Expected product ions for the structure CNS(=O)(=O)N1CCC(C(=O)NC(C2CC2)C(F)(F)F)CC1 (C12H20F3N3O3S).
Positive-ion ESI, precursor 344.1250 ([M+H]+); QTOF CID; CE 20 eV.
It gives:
177.070=5
205.064=16
233.126=4
243.041=3
285.088=7
313.083=100
344.126=3
Ion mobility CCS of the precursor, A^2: 172.5
